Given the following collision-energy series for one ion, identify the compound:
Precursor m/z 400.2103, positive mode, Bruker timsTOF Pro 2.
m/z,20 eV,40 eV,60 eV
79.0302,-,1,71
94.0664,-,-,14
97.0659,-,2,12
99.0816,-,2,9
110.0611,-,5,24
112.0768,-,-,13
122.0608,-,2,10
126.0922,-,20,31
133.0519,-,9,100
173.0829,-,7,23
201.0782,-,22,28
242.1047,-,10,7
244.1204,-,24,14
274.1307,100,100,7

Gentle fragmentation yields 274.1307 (C13H16N5O2+) as the main ion, while stronger fragmentation makes 133.0519 (C6H5N4+) the main ion.
Identify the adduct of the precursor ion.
[M+H]+
Annotate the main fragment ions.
274.1307 C13H16N5O2+; 244.1204 C12H14N5O+; 201.0782 C10H9N4O+; 173.0829 C9H9N4+; 133.0519 C6H5N4+; 126.0922 C7H12NO+; 112.0768 C6H10NO+; 110.0611 C6H8NO+
Write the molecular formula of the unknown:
C19H25N7O3
Which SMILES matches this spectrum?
COC1(c2nc(-c3cnccn3)no2)CCN(Cc2nc(C(C)(C)C)no2)CC1
